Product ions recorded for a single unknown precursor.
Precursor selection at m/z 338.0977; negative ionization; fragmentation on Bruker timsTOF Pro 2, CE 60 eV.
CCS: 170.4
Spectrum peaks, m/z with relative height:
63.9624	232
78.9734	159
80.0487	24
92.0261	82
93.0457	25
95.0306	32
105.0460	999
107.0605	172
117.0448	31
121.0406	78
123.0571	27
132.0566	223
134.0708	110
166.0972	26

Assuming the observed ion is [M-H]-, M is 338.0977 + 1.0073 = 339.1050 Da.
10 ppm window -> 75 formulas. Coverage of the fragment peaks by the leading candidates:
C15H18FN3O3S -0.9 ppm, 100%
C9H19FN7O2PS +2.1 ppm, 100%
C18H17N3O2S +2.4 ppm, 99%
C12H19F2N3O4S -4.3 ppm, 100%
Fragment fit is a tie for C15H18FN3O3S and C12H19F2N3O4S. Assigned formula C15H18FN3O3S (-0.9 ppm, RDBE 8).
Subformula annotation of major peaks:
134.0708 C7H8N3-, loss of C8H9FO3S
132.0566 C7H6N3-, loss of C8H11FO3S
121.0406 C6H5N2O-, loss of C9H12FNO2S
117.0448 C7H5N2-, loss of C8H12FNO3S
107.0605 C6H7N2-, loss of C9H10FNO3S
105.0460 C6H5N2-, loss of C9H12FNO3S
95.0306 C6H4F-, loss of C9H13N3O3S
78.9734 HNO2S-, loss of C15H16FN2O
63.9624 O2S-, loss of C15H17FN3O
Parts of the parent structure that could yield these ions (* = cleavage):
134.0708 *C1CC(c2ncc[nH]2)N(*)C1
132.0566 *C1CC(c2ncc[nH]2)N(*)C1
95.0306 *c1ccc(F)cc1
So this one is 2-[(2S,4R)-1-[(4-fluorophenyl)methanesulfonyl]-4-methoxypyrrolidin-2-yl]-1H-imidazole, C15H18FN3O3S, with SMILES COC1CC(c2ncc[nH]2)N(S(=O)(=O)Cc2ccc(F)cc2)C1.
